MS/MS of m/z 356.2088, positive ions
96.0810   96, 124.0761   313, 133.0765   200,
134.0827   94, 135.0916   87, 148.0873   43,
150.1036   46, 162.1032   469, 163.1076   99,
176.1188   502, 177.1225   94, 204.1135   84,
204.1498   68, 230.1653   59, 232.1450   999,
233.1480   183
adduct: [M+H]+
candidate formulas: C19H25N5O2 (+2.0 ppm), C12H30N5O5P (+8.6 ppm), C16H26F5N3 (-8.9 ppm), C24H25N3 (-9.4 ppm); 33 CHNOPSFCl formulas within 10 ppm
formula: C19H25N5O2
precursor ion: C19H26N5O2+
smiles: Cc1cc(N2CCCC(O)(Cc3nc(C4CC4)no3)C2)nc(C2CC2)n1
instrument: Bruker timsTOF Pro 2
collision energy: 60 eV
ccs: 188.2
